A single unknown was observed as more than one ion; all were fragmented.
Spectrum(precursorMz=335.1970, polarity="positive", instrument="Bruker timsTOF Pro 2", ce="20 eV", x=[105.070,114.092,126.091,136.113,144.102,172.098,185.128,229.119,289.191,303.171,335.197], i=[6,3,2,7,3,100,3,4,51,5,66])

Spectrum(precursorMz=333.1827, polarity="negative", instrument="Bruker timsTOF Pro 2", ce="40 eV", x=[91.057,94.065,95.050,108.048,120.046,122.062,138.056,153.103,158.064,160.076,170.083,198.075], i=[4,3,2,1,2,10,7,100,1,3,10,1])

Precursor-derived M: 334.1897 from 335.1970 as [M+H]+; 334.1900 from 333.1827 as [M-H]-.
1. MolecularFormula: C18H26N2O4
2. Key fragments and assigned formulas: from the [M-H]- precursor, 170.083 C8H12NO3-, 153.103 C8H13N2O-, 138.056 C7H8NO2-, 122.062 C7H8NO-, 91.057 C7H7-
3. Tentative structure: COCC1(C(=O)O)CCCN1CC(=O)N(C)Cc1ccccc1C
4. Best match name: 2-(methoxymethyl)-1-({methyl[(2-methylphenyl)methyl]carbamoyl}methyl)pyrrolidine-2-carboxylic acid
